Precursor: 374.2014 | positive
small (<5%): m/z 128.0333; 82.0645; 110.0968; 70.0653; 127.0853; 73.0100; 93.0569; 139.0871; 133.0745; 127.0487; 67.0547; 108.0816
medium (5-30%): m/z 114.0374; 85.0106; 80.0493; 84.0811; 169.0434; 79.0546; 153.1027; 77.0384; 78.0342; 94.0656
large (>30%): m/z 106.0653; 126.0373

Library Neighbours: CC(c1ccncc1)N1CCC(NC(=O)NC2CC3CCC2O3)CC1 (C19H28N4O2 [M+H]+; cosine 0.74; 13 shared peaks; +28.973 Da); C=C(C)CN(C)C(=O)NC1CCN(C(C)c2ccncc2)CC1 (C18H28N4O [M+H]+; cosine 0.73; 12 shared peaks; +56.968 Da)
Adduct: [M+H]+
Formula: C19H27N5OS
Precursor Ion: C19H28N5OS+
Fragments: 126.0373 C6H8NS+, 114.0374 C5H8NS+, 106.0653 C7H8N+
Name: 3-[(2,4-dimethyl-1,3-thiazol-5-yl)methyl]-1-{1-[1-(pyridin-4-yl)ethyl]piperidin-4-yl}urea
Smiles: Cc1nc(C)c(CNC(=O)NC2CCN(C(C)c3ccncc3)CC2)s1
Instrument: Bruker timsTOF Pro 2
Collision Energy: 60 eV
Ccs: 191.5
